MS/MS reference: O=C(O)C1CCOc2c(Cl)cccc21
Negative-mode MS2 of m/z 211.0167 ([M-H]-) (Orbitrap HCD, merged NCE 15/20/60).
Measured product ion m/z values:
Abundant (over 30%): 167.0264 181.0057 | Less abundant (5 to 30%): 145.0291 | Low abundance (up to 5%): 153.0110 130.0419 211.0162 117.0343 165.0107 126.9953
